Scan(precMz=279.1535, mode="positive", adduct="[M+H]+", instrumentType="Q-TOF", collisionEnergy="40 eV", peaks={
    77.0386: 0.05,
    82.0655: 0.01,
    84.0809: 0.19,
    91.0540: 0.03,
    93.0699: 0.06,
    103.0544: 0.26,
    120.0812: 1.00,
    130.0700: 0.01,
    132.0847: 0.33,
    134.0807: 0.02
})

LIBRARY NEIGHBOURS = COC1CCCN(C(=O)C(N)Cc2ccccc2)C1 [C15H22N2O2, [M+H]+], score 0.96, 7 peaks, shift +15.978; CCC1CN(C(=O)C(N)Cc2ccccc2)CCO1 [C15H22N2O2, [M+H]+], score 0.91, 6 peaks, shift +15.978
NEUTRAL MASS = 278.1453
FORMULA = C15H22N2OS
FRAGMENTS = 132.0847 C6H14NS+; 120.0812 C8H10N+; 103.0544 C8H7+; 93.0699 C7H9+; 84.0809 C5H10N+
SMILES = C(SC)C1CCN(C(=O)C(N)Cc2ccccc2)C1
